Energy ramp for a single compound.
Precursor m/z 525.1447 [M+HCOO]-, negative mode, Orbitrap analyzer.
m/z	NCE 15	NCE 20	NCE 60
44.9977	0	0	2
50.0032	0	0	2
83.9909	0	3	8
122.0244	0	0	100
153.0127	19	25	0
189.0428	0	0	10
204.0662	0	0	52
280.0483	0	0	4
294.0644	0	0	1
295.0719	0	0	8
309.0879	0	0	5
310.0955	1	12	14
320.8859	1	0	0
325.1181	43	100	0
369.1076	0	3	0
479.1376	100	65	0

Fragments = 479.1376 C24H23N4O5S-, 153.0127 C6H5N2OS-
Formula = C24H24N4O5S
Class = Ethers
Smiles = COc1cc(Oc2ccnc3cc(OC)c(OC)cc23)ccc1NC(=O)NC(C)c1nccs1
